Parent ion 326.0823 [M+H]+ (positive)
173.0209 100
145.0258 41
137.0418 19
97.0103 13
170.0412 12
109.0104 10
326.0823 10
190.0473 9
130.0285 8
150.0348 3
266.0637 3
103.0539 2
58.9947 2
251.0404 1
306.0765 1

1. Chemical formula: C16H14F3NOS
2. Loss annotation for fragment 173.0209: C8H11NS
3. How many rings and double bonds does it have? 9
4. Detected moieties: amide; benzene ring; thiophene; trifluoromethyl
5. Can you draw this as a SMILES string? O=C(NCC1(c2cccs2)CC1)c1ccccc1C(F)(F)F
6. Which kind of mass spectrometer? Orbitrap ID-X
7. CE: NCE 20/30/60 merged
